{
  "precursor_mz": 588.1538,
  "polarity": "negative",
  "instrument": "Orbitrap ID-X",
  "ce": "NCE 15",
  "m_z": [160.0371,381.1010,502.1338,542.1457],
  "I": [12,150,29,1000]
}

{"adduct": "[M+HCOO]-", "candidate_formulas": "C18H32Cl2F4N5O3P (0.0 ppm), C26H24F3N5O3S (+0.7 ppm), C26H22ClF4N7 (-1.0 ppm), C16H32ClF2N5O9S (-3.9 ppm); 265 CHNOPSFCl formulas within 5 ppm", "formula": "C26H24F3N5O3S", "fragments": "542.1457 C26H23F3N5O3S-", "smiles": "N(CCCc1cc(-c2ccccc2)n(-c2ccc(S(N)(=O)=O)cc2)n1)C(=O)Nc1ccc(C(F)(F)F)cc1", "name": "PTUPB"}
